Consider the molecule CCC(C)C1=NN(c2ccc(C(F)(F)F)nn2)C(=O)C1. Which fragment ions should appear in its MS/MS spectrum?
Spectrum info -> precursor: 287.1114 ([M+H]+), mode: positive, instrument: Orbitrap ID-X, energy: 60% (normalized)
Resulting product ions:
above 30% of base peak: 190.022,189.038,164.043,144.037,142.010,116.030,68.013,57.070
5-30%: 149.032,132.025,55.054,41.038
